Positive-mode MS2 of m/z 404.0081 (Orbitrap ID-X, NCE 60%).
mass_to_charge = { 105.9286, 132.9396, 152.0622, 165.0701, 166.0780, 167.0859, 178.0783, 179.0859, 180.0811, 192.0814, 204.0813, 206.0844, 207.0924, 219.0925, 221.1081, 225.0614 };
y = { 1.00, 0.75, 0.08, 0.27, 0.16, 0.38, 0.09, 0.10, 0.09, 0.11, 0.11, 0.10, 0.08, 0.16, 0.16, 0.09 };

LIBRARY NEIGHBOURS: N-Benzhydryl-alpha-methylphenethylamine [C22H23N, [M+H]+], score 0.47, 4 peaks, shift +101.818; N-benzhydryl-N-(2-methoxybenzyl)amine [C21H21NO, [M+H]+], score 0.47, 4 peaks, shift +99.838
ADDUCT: [M+H]+
NEUTRAL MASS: 402.9990
FORMULA: C17H14BrN3O2S
FRAGMENTS: 219.0925 C15H11N2+; 167.0859 C13H11+; 166.0780 C13H10+; 165.0701 C13H9+; 152.0622 C12H8+
CLASS: Triazoles
GROUPS: carboxylic acid, thioether, benzene ring, aryl bromide
SMILES: c1ccc2c(-n3c(Br)nnc3SCC(=O)O)ccc(C3CC3)c2c1
NAME: Lesinurad
